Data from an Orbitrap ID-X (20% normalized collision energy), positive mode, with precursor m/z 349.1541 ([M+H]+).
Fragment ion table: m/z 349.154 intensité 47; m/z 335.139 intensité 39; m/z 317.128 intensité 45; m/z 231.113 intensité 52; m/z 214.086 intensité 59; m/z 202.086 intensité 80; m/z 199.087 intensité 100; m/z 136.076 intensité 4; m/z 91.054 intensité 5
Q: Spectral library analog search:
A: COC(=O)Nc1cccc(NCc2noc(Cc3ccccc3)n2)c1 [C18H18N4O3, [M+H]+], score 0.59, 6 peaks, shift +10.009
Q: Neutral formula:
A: C21H20N2O3
Q: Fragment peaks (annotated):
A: 214.086 C13H12NO2+, 202.086 C12H12NO2+, 199.087 C12H11N2O+
Q: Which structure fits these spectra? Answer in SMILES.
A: COC(=O)c1ccc2[nH]c3c(c2c1)CCN(C(=O)Cc1ccccc1)C3
